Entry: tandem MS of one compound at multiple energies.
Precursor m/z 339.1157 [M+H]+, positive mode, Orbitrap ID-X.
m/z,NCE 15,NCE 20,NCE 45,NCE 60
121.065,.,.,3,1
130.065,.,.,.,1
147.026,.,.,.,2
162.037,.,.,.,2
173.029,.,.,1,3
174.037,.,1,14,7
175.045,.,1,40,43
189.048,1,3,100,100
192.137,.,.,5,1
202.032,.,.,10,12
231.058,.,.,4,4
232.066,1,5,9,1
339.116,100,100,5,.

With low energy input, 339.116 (C19H19N2O2S+) is the prominent product ion; with high energy input, 189.048 (C10H9N2S+) is.
1. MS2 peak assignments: 202.032 C11H8NOS+, 189.048 C10H9N2S+, 175.045 C10H9NS+, 174.037 C10H8NS+
2. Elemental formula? C19H18N2O2S
3. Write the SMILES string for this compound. c1cccc(OCC(=O)NCc2cncc(-c3ccsc3)c2)c1C
